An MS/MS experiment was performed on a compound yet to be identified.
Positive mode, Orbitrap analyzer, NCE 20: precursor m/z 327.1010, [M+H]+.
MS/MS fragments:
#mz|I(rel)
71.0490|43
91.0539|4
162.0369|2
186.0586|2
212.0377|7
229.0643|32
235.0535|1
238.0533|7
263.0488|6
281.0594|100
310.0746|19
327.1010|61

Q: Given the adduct [M+H]+, what is the neutral mass? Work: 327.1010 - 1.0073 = 326.0937 Da.
Candidate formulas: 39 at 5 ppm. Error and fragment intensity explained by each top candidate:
C14H18N2O5S +0.2 ppm, 100%
C12H20F2N2O2S2 +0.9 ppm, 98%
C16H15N4O2P +1.4 ppm, 97%
Fragment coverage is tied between C14H18N2O5S and C12H20F2N2O2S2; the assignment is C14H18N2O5S (+0.2 ppm, RDBE 7).
The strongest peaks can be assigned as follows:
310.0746 C14H16NO5S+, loss of ammonia (H3N)
281.0594 C12H13N2O4S+, loss of ethanol (C2H6O)
238.0533 C11H12NO3S+, loss of C3H7NO2
229.0643 C9H13N2O3S+, loss of C5H6O2
71.0490 C4H7O+, loss of C10H12N2O4S
Suggested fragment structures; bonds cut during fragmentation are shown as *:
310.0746 *C(=O)c1c(NC(=O)C2CCCO2)sc(C(=O)OCC)c1C
281.0594 *C(=O)c1sc(NC(=O)C2CCCO2)c(C(N)=O)c1C
229.0643 *Nc1sc(C(=O)OCC)c(C)c1C(N)=O
71.0490 *C1CCCO1
Candidate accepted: C(C)OC(=O)c1sc(NC(=O)C2CCCO2)c(C(N)=O)c1C, C14H18N2O5S.
